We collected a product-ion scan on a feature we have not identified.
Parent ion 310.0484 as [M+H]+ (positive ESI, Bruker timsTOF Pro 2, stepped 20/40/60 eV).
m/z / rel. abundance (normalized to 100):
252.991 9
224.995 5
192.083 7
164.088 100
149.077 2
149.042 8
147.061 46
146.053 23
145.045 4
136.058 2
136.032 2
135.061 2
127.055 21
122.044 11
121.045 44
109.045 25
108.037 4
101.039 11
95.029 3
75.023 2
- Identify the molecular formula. C13H12FN3OS2
- Which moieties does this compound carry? amide; thioether; benzene ring; aryl fluoride
- Which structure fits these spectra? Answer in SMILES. C(=O)(NC1CC1)C(Sc1nncs1)c1ccc(F)cc1
